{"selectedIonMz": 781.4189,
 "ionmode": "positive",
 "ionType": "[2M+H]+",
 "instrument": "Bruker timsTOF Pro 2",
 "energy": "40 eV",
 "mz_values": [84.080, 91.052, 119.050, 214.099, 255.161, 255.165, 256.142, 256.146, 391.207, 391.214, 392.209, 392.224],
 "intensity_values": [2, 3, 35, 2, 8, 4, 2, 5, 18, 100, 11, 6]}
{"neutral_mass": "390.2056", "formula": "C23H26N4O2", "fragments": "391.214 C23H27N4O2+, 255.161 C15H19N4+, 119.050 C8H7O+", "diagnostic_ions": "84.080 = tetrahydropyridinium (piperidine type)", "smiles": "CN(C)c1cc(C#N)cc(C(=O)N2CCC(NC(=O)c3cccc(C)c3)CC2)c1"}
